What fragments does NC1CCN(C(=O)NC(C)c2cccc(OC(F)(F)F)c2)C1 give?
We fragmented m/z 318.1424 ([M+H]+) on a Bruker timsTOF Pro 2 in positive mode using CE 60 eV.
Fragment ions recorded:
m/z  Height %
103.055  100
85.040  92
77.039  73
70.066  65
113.071  17
68.050  8
68.995  7
CCS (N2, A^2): 169.2
